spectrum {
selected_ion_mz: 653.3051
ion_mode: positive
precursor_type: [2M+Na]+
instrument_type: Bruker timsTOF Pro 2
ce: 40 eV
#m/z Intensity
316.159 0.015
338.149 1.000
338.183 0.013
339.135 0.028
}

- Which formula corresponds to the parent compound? C17H21N3O3
- Write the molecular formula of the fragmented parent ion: C34H42N6NaO6+
